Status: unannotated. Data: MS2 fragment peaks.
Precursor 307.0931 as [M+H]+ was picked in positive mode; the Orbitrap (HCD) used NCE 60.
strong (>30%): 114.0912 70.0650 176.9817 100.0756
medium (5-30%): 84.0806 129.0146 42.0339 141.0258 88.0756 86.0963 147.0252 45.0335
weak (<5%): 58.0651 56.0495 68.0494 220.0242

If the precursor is [M+H]+, then M = 307.0931 - 1.0073 = 306.0858 Da.
34 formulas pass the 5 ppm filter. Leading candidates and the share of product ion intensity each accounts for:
C14H14N2O6 +2.1 ppm, 94%
C12H16F2N2O3S +2.8 ppm, 100%
C12H19FN2O2S2 -4.5 ppm, 82%
C9H15ClN6O4 +4.9 ppm, 88%
Formula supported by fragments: C12H16F2N2O3S, +2.8 ppm, RDBE 5.
Here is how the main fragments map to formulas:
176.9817 C6H3F2O2S+, loss of C6H14N2O
114.0912 C6H12NO+, loss of C6H5F2NO2S
100.0756 C5H10NO+, loss of C7H7F2NO2S; methylene-morpholinium
88.0756 C4H10NO+, loss of C8H7F2NO2S
84.0806 C5H10N+, loss of C7H7F2NO3S
70.0650 C4H8N+, loss of C8H9F2NO3S
42.0339 C2H4N+, loss of C10H13F2NO3S
Fragment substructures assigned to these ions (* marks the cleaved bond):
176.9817 *S(=O)(=O)c1c(F)cccc1F
114.0912 *CCN1CCOCC1
100.0756 *CN1CCOCC1
88.0756 *N1CCOCC1
Assigned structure O=S(=O)(NCCN1CCOCC1)c1c(F)cccc1F; molecular formula C12H16F2N2O3S.
